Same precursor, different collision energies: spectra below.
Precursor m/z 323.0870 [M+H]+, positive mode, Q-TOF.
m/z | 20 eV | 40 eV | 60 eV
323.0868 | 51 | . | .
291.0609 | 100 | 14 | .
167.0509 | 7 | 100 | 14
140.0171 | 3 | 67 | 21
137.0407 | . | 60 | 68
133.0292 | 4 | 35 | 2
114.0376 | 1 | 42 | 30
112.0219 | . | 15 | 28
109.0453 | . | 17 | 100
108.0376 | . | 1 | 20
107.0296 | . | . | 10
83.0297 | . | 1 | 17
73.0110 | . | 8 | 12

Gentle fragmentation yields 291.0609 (C14H12FN2O2S+) as the main ion, while stronger fragmentation makes 109.0453 (C7H6F+) the main ion.
{"formula": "C15H15FN2O3S", "smiles": "COC(=O)c1ccc(F)c(CNC(=O)c2sc(C)nc2C)c1"}
